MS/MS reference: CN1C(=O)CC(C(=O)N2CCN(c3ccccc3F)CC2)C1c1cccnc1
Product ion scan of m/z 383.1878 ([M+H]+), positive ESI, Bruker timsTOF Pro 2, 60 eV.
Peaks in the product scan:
121.077 100%
118.066 25%
138.072 13% (C8H9FN+)
117.058 10%
91.055 10%
122.041 4% (C7H5FN+)
80.050 3%
94.066 3%
165.083 3% (C9H10FN2+)
92.051 2%
Collision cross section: 194.3
